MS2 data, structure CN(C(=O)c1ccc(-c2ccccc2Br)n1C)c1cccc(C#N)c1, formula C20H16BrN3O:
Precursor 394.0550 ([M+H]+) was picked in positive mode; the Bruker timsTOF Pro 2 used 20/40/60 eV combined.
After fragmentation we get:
102.0346   7.8
103.0421   2.5
104.0497   8.3
118.0289   2.3
131.0609   52.3
154.0664   7.1
159.0559   68.9
182.0608   4.3
183.0688   4.6
192.9649   33.1
261.9865   100.0
394.0558   40.4
